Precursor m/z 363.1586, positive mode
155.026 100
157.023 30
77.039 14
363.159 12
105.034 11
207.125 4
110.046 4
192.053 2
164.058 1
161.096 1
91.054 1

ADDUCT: [M+H]+
FORMULA: C18H23ClN4O2
FRAGMENTS: 155.026 C8H8ClO+, 105.034 C7H5O+, 77.039 C6H5+
DIAGNOSTIC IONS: 77.039 = phenyl
GROUPS: methoxy, tertiary amine, benzene ring, piperazine, pyrimidine, aryl chloride
SMILES: CCOc1ccnc(N2CCN(Cc3ccc(OC)c(Cl)c3)CC2)n1
NAME: 2-{4-[(3-chloro-4-methoxyphenyl)methyl]piperazin-1-yl}-4-ethoxypyrimidine
INSTRUMENT: Bruker timsTOF Pro 2
COLLISION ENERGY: 20/40/60 eV combined
CCS: 195.7
